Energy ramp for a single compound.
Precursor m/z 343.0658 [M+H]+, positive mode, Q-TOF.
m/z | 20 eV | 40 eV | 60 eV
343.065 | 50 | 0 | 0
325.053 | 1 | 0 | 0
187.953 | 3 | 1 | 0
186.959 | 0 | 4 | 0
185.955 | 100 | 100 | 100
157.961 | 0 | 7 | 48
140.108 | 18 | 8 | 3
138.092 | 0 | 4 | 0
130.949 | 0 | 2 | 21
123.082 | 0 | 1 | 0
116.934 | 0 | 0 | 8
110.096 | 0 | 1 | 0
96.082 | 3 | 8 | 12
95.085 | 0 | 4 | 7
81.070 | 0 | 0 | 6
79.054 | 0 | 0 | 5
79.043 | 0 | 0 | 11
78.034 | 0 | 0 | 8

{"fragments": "185.955 C6H5BrNO+; 157.961 C5H5BrN+; 140.108 C8H14NO+; 96.082 C6H10N+; 79.043 C5H5N+", "formula": "C14H19BrN2O3", "smiles": "Cn1cc(Br)cc1C(=O)N1CCCC(CCC(=O)O)C1", "name": "3-[1-(4-bromo-1-methyl-1H-pyrrole-2-carbonyl)piperidin-3-yl]propanoic acid"}
